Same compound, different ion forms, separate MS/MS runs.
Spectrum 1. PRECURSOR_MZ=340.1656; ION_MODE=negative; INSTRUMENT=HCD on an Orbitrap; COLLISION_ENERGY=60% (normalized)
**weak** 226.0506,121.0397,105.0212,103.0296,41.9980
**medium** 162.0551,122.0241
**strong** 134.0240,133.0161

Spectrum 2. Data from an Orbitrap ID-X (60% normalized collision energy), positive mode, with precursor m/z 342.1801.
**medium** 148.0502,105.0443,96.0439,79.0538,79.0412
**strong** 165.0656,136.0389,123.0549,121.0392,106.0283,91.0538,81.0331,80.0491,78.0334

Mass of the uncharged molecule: 341.1729 from 340.1656 as [M-H]-, 341.1728 from 342.1801 as [M+H]+.
Formula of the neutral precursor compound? C19H23N3O3. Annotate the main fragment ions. from the [M-H]- precursor, 162.0551 C9H8NO2-; 105.0212 C6H3NO-. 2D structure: CCCCOc1ccc(C=NNC(=O)c2cccnc2)cc1OCC.
